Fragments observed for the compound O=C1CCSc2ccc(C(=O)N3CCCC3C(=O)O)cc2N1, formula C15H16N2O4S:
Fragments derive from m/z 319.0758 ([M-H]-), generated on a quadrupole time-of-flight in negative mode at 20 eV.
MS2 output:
MAJOR (over 30%) at m/z 319.0769,275.0864,247.0555.
MODERATE (5 to 30%) at m/z 273.0711,178.0330,247.0917.
